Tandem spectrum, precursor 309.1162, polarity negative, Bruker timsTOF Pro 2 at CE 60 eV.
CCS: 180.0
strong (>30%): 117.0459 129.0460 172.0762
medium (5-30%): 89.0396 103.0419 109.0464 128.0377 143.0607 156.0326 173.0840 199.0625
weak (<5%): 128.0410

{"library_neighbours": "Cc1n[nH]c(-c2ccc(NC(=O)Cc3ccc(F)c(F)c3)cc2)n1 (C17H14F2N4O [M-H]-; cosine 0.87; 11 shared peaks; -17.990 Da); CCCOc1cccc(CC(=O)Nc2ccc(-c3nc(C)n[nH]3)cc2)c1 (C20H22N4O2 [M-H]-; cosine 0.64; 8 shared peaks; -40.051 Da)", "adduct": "[M-H]-", "formula": "C17H15FN4O", "fragments": "199.0625 C10H7N4O-, 129.0460 C8H5N2-, 109.0464 C7H6F-", "rdbe": "12", "smiles": "Cc1n[nH]c(-c2ccc(NC(=O)Cc3cccc(F)c3)cc2)n1", "name": "2-(3-fluorophenyl)-N-[4-(3-methyl-1H-1,2,4-triazol-5-yl)phenyl]acetamide"}
